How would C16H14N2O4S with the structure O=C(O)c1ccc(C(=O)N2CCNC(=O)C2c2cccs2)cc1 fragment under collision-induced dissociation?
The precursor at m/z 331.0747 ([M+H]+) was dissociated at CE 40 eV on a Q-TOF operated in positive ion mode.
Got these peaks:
MID (5-30%): [192.0660]
HIGH (>30%): [149.0241 121.0288]
Collision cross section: 176.3
